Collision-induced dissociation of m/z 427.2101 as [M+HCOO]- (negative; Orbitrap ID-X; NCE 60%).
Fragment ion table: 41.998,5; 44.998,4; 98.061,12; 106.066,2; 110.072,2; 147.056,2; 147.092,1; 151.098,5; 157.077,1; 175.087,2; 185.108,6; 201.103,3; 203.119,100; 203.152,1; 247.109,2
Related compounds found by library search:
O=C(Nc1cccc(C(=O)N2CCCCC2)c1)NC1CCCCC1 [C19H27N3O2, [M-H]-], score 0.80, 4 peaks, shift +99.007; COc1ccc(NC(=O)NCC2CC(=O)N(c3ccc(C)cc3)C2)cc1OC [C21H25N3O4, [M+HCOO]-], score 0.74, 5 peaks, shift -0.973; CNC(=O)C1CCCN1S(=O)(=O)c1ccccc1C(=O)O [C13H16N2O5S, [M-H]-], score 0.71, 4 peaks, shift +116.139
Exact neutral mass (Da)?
382.2117
Formulas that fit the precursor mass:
C12H28ClFN10O (-0.3 ppm), C20H26N6O2 (+0.5 ppm), C12H27F5N6O2 (+0.9 ppm), C17H30ClF3N4 (+2.1 ppm); 29 CHNOPSFCl formulas within 5 ppm
What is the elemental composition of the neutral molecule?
C20H26N6O2
Neutral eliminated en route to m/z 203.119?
C9H12N4O3
Diagnostic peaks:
41.998 = cyanate
Give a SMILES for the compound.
C1CC(NC(=O)Nc2cccc(CN3CCCCC3=O)c2)Cn2c(C)nnc21
